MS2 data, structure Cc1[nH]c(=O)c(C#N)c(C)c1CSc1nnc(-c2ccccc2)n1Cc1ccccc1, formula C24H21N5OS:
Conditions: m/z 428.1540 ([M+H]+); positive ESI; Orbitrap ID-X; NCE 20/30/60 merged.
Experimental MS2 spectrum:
91.0540 100 C7H7+
268.0900 79 C15H14N3S+
161.0710 19 C9H9N2O+
280.0901 8 C16H14N3S+
131.0603 4 C8H7N2+
428.1534 4 C24H22N5OS+
104.0492 3 C7H6N+
133.0760 2 C8H9N2+
